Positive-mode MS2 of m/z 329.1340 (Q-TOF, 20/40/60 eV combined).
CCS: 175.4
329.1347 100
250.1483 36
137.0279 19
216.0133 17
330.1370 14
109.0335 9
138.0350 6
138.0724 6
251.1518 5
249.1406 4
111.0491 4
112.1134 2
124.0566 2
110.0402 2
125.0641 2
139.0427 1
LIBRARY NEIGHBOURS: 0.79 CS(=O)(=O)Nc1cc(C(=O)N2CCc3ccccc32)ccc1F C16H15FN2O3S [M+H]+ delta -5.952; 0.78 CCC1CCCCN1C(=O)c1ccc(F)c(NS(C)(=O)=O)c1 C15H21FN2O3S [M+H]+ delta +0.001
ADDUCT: [M+H]+
NEUTRAL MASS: 328.1257
CANDIDATE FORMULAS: C12H22F2N2O4S (-0.3 ppm), C10H25ClN6S2 (-1.0 ppm), C15H21FN2O3S (+3.1 ppm), C13H23F3N2S2 (+3.8 ppm), C18H17F5 (+5.1 ppm); 60 CHNOPSFCl formulas within 10 ppm
FORMULA: C15H21FN2O3S
FRAGMENTS: 250.1483 C14H19FN2O+, 249.1406 C14H18FN2O+, 216.0133 C8H7FNO3S+, 138.0724 C8H9FN+
GROUPS: amide, aniline nitrogen, sulfonamide, benzene ring, aryl fluoride
SMILES: CC1CCCN(C(=O)c2ccc(F)c(NS(C)(=O)=O)c2)CC1
